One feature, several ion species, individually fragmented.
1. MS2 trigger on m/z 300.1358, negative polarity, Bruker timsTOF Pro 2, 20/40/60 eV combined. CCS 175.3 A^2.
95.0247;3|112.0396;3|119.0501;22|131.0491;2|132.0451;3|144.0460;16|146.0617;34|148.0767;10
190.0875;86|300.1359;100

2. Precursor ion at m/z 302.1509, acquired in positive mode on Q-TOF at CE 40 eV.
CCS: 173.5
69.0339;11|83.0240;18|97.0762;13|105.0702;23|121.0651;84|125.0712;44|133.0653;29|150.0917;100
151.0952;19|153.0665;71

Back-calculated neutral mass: 301.1431 from 300.1358 as [M-H]-; 301.1436 from 302.1509 as [M+H]+.
1. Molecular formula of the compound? C16H19N3O3
2. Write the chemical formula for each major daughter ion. from the [M-H]- precursor, 190.0875 C11H12NO2-, 148.0767 C9H10NO-, 146.0617 C9H8NO-, 144.0460 C9H6NO-, 119.0501 C8H7O-
3. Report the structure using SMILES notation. Cc1noc(CCCC(=O)N2CCc3ccc(O)cc3C2)n1
4. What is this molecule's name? 1-(7-hydroxy-1,2,3,4-tetrahydroisoquinolin-2-yl)-4-(3-methyl-1,2,4-oxadiazol-5-yl)butan-1-one
